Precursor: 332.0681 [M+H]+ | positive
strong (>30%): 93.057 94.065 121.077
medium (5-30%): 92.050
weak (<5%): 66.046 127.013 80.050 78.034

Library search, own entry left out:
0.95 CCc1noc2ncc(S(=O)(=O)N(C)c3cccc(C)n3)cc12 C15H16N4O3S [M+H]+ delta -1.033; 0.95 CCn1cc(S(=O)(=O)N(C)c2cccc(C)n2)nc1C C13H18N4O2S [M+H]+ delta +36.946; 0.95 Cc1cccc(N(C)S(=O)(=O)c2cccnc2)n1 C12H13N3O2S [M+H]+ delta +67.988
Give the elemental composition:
C13H12F3N3O2S
Enter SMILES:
Cc1cccc(N(C)S(=O)(=O)c2ccc(C(F)(F)F)nc2)n1
Which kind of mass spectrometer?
Bruker timsTOF Pro 2
Collision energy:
60 eV
CCS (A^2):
167.6
